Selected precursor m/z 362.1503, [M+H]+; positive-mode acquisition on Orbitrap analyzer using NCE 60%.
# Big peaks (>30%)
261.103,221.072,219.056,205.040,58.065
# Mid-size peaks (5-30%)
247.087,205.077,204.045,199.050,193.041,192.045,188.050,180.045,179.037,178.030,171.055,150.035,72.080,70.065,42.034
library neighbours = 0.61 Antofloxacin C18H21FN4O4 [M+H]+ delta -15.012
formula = C18H20FN3O4
precursor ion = C18H21FN3O4+
smiles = CC1COc2c(N3CCN(C)CC3)c(F)cc3c(=O)c(C(=O)O)cn1c23
name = Levofloxacin
reported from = Streptomyces hygroscopicus
